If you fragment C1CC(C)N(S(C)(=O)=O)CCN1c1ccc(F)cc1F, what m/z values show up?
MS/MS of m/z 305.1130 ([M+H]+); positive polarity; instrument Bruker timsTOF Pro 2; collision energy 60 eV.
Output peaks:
LARGE [above 30% of base peak]: 142.047 [C7H6F2N+] 170.078 [C9H10F2N+] 140.031 [C7H4F2N+] 155.055
MEDIUM [5-30%]: 95.030 156.062 [C8H8F2N+] 154.046 [C8H6F2N+] 109.046
CCS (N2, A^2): 158.4
